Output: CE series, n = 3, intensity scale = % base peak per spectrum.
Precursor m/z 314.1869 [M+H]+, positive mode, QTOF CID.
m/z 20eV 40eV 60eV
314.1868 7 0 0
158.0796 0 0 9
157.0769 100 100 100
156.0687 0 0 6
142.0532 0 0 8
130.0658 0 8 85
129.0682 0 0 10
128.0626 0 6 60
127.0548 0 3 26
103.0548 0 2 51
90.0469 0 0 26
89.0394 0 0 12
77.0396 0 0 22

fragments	157.0769 C10H9N2+; 130.0658 C9H8N+; 128.0626 C10H8+; 127.0548 C10H7+; 103.0548 C8H7+; 90.0469 C7H6+; 89.0394 C7H5+; 77.0396 C6H5+
formula	C18H23N3O2
smiles	c1cnn(-c2ccc(CN3CCOC4(CCCOC4)C3)cc2)c1
